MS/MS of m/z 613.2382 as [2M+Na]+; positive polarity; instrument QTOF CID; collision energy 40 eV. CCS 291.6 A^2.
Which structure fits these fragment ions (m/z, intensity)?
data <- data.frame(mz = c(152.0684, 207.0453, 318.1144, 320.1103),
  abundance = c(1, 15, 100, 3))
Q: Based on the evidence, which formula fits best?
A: C15H21NO3S
Q: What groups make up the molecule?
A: carboxylic acid, amide, piperidine, thiophene
Q: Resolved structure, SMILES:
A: C1CCCN(C(=O)CCCc2ccc(C)s2)C1C(=O)O
